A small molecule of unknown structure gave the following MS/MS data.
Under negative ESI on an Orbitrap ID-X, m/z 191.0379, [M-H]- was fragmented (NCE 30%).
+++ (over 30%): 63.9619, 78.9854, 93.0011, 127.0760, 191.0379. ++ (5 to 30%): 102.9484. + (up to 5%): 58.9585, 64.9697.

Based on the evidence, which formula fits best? C7H12O4S
Ring/double-bond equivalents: 2
Detected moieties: carboxylic acid
Tentative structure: CC1CC(C(=O)O)CCS1(=O)=O
